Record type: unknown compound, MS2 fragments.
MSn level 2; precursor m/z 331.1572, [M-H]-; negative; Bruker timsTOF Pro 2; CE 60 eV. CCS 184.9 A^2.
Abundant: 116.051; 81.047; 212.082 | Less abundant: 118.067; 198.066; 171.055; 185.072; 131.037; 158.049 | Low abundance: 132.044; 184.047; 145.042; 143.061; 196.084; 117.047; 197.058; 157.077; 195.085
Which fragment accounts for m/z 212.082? C12H10N3O-. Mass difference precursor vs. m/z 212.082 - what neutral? C8H9N. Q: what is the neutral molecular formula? C20H20N4O. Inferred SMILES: Cc1cc(C(=O)Nc2ccccc2CN2CCc3ccccc32)[nH]n1.
